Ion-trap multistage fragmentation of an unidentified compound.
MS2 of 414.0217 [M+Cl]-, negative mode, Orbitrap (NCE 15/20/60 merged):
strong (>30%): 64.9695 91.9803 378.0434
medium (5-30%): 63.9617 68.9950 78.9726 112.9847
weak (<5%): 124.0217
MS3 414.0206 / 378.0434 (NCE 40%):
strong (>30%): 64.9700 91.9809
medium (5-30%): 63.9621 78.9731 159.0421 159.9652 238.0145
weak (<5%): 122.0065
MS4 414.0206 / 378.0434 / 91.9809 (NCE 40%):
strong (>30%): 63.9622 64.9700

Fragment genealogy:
C15H16ClF3NO3S2-, minus ClH gives C15H15F3NO3S2-, minus C14H13F3OS gives CH2NO2S-
Which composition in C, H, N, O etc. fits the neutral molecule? C15H16F3NO3S2
Structural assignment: COC(CNS(=O)(=O)Cc1ccc(C(F)(F)F)cc1)c1ccsc1
